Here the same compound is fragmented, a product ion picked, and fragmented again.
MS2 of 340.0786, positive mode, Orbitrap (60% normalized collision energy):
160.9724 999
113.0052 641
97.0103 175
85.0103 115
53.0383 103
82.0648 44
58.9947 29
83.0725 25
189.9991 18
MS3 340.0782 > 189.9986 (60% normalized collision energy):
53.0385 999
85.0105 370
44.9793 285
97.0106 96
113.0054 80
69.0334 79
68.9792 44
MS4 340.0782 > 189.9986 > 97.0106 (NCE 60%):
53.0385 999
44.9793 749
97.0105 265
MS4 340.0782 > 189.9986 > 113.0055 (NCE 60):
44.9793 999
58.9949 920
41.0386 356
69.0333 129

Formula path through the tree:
C14H18N3O3S2+ -(C8H10N2O)-> C6H8NO2S2+ -(CH3NO2S)-> C5H5S+
1. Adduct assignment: [M+H]+
2. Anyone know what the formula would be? C14H17N3O3S2
3. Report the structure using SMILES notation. Cc1ccc(S(=O)(=O)N2CCCC(Oc3ncccn3)C2)s1
